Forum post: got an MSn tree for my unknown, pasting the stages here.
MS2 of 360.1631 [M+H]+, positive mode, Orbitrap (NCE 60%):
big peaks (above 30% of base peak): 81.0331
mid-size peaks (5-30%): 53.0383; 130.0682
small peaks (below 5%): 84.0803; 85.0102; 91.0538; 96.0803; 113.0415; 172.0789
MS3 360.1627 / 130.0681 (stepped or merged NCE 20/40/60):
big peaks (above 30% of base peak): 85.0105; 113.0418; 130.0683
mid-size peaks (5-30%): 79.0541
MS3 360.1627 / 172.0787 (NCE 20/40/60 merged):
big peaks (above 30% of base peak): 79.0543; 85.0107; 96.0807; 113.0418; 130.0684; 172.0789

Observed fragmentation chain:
C20H26NO3S+, minus C14H14O3 gives C6H12NS+
C20H26NO3S+, minus C12H12O2 gives C8H14NOS+
Q: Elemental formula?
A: C20H25NO3S
Q: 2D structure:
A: Cc1ccccc1OCC(=O)N1CCC(CSCc2ccco2)CC1
